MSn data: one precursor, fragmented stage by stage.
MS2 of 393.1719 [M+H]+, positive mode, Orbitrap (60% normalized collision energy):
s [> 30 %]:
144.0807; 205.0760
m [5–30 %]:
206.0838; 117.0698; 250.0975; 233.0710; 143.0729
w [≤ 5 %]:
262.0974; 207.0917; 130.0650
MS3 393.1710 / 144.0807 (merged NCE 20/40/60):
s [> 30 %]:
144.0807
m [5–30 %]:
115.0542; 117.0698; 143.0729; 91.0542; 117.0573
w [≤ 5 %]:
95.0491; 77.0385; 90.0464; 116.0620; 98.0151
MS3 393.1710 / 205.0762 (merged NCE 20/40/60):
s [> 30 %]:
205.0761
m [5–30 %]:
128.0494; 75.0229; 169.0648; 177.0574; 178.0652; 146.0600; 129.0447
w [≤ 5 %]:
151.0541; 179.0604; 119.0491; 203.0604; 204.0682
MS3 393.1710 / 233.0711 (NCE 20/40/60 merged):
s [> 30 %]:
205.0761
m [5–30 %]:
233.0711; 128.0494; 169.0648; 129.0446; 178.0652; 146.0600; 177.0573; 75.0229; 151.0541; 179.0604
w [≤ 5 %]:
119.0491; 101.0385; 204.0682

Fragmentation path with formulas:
C25H21N4O+, minus C15H11N3O gives C10H10N+
C25H21N4O+, minus C11H12N2O gives C14H9N2+
C25H21N4O+, minus C10H12N2 gives C15H9N2O+
Formula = C25H20N4O
Smiles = O=C(NCCc1c[nH]c2ccccc12)c1cc(-c2cccnc2)nc2ccccc12
